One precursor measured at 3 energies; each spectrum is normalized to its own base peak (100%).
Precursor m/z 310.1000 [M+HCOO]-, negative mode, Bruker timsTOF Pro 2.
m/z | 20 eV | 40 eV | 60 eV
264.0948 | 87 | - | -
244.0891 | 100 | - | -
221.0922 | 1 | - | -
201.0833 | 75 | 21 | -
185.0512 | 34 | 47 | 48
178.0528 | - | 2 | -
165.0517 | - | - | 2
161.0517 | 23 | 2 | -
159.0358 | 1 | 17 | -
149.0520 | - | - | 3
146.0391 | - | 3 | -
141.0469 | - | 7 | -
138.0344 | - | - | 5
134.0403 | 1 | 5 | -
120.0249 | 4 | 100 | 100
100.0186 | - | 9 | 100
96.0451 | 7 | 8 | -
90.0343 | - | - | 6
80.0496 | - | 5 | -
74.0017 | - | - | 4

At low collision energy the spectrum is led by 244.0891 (C13H11FN3O-); at high energy, 120.0249 (C7H3FN-) takes over.
fragments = 264.0948 C13H12F2N3O-; 244.0891 C13H11FN3O-; 201.0833 C12H10FN2-; 185.0512 C11H6FN2-; 161.0517 C9H6FN2-; 159.0358 C9H4FN2-; 120.0249 C7H3FN-; 100.0186 C7H2N-
formula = C13H13F2N3O
smiles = N#Cc1cc(CN2CC(F)CC2C(N)=O)ccc1F
